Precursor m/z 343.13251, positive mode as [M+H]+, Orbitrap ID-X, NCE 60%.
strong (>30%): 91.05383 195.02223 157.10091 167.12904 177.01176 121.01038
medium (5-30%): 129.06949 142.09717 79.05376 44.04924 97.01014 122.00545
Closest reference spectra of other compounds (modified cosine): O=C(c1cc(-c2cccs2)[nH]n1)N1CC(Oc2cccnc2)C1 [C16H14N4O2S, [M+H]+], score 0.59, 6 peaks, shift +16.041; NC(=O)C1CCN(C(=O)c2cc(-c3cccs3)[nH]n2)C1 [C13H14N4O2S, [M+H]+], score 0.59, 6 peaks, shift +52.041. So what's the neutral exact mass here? 342.1263. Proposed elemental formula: C16H18N6OS. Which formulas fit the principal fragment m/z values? 177.01176 C8H5N2OS+; 167.12904 C8H15N4+; 44.04924 C2H6N+. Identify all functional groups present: amide; thiophene; pyrazole. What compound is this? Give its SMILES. CC(C)c1nnc2n1CCN(C(=O)c1cc(-c3cccs3)[nH]n1)C2. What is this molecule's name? 5-[3-(PROPAN-2-YL)-5H,6H,7H,8H-[1,2,4]TRIAZOLO[4,3-A]PYRAZINE-7-CARBONYL]-3-(THIOPHEN-2-YL)-1H-PYRAZOLE.
